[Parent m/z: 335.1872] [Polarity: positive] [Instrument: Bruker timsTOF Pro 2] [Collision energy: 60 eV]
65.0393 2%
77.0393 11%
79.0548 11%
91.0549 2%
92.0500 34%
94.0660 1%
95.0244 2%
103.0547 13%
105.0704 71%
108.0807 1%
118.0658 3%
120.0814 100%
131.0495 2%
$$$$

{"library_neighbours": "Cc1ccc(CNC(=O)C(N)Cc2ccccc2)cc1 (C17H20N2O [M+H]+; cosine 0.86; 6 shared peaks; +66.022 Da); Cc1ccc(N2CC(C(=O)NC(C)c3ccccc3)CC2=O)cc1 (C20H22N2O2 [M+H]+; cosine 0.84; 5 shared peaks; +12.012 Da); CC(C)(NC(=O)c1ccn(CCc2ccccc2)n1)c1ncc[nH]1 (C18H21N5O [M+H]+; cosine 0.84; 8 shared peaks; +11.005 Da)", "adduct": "[M+H]+", "neutral_mass": "334.1794", "candidate_formulas": "C20H22N4O (+1.7 ppm), C10H20F2N10O (+2.9 ppm), C20H27FOS (+9.8 ppm); 33 CHNOPSFCl formulas within 10 ppm", "formula": "C20H22N4O", "diagnostic_ions": "77.0393 = phenyl", "smiles": "Cc1cccnc1CCNC(=O)c1ccn(CCc2ccccc2)n1"}
